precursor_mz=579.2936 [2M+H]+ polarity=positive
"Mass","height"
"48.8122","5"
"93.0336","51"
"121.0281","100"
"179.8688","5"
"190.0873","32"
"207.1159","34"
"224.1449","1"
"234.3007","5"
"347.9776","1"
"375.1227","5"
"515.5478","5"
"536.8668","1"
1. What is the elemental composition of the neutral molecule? C15H19N3O3
2. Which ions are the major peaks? 190.0873 C11H12NO2+, 121.0281 C7H5O2+, 93.0336 C6H5O+
3. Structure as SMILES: C1CN(C(=O)NC2CC2)CCN1C(=O)c1cccc(O)c1
4. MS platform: Bruker timsTOF Pro 2
5. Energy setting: 60 eV
6. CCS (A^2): 223.6
